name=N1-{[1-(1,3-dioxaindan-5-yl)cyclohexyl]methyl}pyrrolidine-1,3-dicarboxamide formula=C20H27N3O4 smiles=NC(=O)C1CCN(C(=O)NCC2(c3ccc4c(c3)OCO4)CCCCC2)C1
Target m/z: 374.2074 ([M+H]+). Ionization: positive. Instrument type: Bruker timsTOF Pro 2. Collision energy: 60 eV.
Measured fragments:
mz,intensity,formula
70.0653,33,C4H8N+
77.0386,10,C6H5+
86.0602,37,C4H8NO+
98.0603,100,C5H8NO+
115.0869,16,C5H11N2O+
124.0400,16,C6H6NO2+
135.0443,88,C8H7O2+
149.0236,10,
CCS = 185.5
